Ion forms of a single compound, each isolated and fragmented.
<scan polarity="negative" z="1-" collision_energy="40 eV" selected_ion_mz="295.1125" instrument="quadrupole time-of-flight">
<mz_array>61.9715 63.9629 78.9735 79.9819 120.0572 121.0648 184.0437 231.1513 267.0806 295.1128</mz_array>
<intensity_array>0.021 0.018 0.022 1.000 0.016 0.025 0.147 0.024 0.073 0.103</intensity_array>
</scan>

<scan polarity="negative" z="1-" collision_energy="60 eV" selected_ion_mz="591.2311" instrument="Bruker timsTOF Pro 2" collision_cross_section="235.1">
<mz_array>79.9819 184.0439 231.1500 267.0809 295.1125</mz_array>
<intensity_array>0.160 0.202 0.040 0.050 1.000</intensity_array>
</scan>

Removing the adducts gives 296.1198 from 295.1125 as [M-H]-, 296.1192 from 591.2311 as [2M-H]-.
Identify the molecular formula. C14H20N2O3S. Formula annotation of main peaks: from the [M-H]- precursor, 267.0806 C12H15N2O3S-, 184.0437 C8H10NO2S-, 79.9819 H2NO2S-. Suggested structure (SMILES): Cc1cc(C)c(S(N)(=O)=O)cc1C(=O)NCC1CCC1. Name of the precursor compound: N-(cyclobutylmethyl)-2,4-dimethyl-5-sulfamoylbenzamide.
